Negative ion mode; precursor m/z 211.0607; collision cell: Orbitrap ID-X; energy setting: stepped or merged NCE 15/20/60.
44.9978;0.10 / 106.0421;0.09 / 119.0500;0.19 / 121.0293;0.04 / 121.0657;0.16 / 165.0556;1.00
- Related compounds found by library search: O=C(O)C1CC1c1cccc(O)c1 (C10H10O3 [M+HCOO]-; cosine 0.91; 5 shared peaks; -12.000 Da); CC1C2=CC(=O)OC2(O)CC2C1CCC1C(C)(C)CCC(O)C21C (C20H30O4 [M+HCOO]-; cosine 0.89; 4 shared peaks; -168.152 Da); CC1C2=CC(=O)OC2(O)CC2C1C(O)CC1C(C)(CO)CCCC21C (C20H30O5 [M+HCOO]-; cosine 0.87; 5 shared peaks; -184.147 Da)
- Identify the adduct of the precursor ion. [M+HCOO]-
- Candidate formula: C9H10O3
- Rings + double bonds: 5
- Ontology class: Phenylpropanoids and polyketides > Phenylpropanoic acids
- Contained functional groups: carboxylic acid, phenol, benzene ring
- Canonical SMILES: O=C(O)CCc1cccc(O)c1
